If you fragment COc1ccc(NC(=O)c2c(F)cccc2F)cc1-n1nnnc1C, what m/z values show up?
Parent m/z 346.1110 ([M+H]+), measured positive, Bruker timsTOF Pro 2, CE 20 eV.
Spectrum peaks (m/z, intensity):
131.0610 4, 141.0155 35 "C7H3F2O+", 147.0563 5, 148.0638 4, 162.0679 4, 164.0593 3, 176.0832 13, 179.0828 19, 270.0821 3, 285.0717 4, 287.0875 55, 300.0953 100, 303.0971 4, 318.1056 28, 346.1124 24 "C16H14F2N5O2+"
CCS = 259.3
